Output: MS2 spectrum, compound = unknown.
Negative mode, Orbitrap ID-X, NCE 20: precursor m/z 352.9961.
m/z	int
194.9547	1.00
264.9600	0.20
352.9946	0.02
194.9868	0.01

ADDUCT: [M-H]-
FORMULA: C14H15BrN2O2S
SMILES: CC(C)CSc1nc(O)cc(=O)n1-c1ccc(Br)cc1
